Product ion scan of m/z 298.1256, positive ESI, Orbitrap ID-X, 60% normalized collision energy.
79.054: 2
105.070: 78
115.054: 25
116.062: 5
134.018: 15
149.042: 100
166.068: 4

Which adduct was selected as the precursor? [M+H-H2O]+. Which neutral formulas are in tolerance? C18H21NO2S (-1.3 ppm), C9H23FN5O2PS (-1.7 ppm), C13H21F4NOS (+2.8 ppm), C11H21N7S2 (-3.5 ppm), C12H27Cl2N3S (-4.4 ppm); 20 CHNOPSFCl formulas within 5 ppm. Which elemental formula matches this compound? C18H21NO2S. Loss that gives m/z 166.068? C9H8O. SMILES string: Cc1cccc(CC(=O)NCC2(O)CCCc3sccc32)c1. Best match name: N-[(4-hydroxy-4,5,6,7-tetrahydro-1-benzothiophen-4-yl)methyl]-2-(3-methylphenyl)acetamide.
